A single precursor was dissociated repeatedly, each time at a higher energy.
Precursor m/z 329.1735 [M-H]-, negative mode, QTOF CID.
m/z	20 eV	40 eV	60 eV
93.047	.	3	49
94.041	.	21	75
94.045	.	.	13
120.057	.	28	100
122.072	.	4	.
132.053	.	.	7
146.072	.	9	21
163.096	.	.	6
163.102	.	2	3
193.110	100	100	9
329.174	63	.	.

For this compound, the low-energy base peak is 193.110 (C9H13N4O-) and the high-energy base peak is 120.057 (C6H6N3-).
Peak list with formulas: 193.110 C9H13N4O-; 146.072 C8H8N3-; 120.057 C6H6N3-; 94.041 C4H4N3-; 93.047 C5H5N2-
What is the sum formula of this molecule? C16H22N6O2
Identify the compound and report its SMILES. Cc1nn(C)cc1CC(=O)NC1CCOCC1Nc1ccncn1
